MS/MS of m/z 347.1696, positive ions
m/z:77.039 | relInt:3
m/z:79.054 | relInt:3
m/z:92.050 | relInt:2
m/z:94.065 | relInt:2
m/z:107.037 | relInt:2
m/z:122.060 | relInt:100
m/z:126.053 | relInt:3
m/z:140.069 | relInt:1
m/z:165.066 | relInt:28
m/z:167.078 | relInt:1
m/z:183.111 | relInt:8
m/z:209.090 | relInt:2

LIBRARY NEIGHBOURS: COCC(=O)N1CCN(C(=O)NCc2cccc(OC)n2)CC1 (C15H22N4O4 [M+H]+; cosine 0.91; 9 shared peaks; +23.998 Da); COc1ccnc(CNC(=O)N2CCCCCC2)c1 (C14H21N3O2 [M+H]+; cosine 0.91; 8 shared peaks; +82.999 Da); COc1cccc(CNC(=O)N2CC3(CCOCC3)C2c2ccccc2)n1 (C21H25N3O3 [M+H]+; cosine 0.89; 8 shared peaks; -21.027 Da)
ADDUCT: [M+H]+
NEUTRAL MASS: 346.1617
FORMULA: C15H21F3N4O2
FRAGMENTS: 183.111 C7H14F3N2+, 165.066 C8H9N2O2+, 122.060 C7H8NO+, 79.054 C6H7+, 77.039 C6H5+
SMILES: COc1cccc(CNC(=O)N2CCN(CC(F)(F)F)C(C)C2)n1
NAME: N-[(6-methoxypyridin-2-yl)methyl]-3-methyl-4-(2,2,2-trifluoroethyl)piperazine-1-carboxamide
INSTRUMENT: Bruker timsTOF Pro 2
COLLISION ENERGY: 40 eV
CCS: 178.6
